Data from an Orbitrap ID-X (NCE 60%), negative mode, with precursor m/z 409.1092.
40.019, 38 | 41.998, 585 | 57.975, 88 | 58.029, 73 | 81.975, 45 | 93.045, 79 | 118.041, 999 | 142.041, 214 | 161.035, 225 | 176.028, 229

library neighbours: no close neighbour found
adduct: [M-H]-
formula: C19H18N6O3S
fragments: 176.028 C8H6N3S-; 161.035 C8H5N2O2-; 41.998 CNO-
diagnostic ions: 41.998 = cyanate
groups: amide, benzene ring, pyridine, thiazole
smiles: NC(=O)CCNC(=O)c1ccc(NC(=O)c2csc(Nc3ccccn3)n2)cc1
